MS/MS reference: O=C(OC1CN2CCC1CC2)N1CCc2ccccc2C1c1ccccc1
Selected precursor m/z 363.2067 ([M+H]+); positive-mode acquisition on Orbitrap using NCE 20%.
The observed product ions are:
strong (>30%): 110.0960 363.2066
medium (5-30%): 236.1072
weak (<5%): 105.0330 154.0858 193.1009
